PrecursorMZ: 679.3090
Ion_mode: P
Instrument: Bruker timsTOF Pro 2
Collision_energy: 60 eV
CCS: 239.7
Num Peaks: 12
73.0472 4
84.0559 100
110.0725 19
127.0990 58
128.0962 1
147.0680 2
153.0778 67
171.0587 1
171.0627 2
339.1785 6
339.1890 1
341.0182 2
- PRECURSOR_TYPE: [2M+H]+
- Which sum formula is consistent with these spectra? C15H19F2N5O2
- Rings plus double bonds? 8
- Proposed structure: CC(NC(=O)NCc1cccc(OCC(F)F)c1)c1nncn1C
